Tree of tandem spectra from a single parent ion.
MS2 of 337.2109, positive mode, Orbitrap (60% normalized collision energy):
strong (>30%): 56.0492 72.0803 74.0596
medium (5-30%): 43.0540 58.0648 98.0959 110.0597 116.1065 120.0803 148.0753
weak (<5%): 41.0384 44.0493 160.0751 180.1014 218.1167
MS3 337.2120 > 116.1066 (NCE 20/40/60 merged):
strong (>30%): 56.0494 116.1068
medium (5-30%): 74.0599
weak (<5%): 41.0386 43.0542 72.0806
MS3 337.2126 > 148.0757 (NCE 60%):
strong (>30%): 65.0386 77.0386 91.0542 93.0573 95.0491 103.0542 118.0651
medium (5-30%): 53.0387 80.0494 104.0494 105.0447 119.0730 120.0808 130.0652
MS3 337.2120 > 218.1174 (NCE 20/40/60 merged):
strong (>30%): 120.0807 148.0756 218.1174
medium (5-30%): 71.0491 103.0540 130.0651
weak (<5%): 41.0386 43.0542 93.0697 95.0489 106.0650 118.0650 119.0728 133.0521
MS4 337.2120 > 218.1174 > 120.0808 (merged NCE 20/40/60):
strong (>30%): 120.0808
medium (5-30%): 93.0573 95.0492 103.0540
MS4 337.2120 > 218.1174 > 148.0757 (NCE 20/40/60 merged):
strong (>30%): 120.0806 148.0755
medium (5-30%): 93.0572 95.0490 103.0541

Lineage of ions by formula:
C18H29N2O4+ -(C12H15NO3)-> C6H14NO+
C18H29N2O4+ -(C9H19NO3)-> C9H10NO+
C18H29N2O4+ -(C5H13NO2)-> C13H16NO2+ -(C5H6O2)-> C8H10N+
C18H29N2O4+ -(C5H13NO2)-> C13H16NO2+ -(C4H6O)-> C9H10NO+
- Anyone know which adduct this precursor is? [M+H]+
- What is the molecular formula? C18H28N2O4
- Chemical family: Organic oxygen compounds > Organooxygen compounds > Carbonyl compounds
- Which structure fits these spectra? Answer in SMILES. C(O)(CNC(C)C)COc1ccc(NC(=O)CCC)cc1C(C)=O
- Name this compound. acebutolol
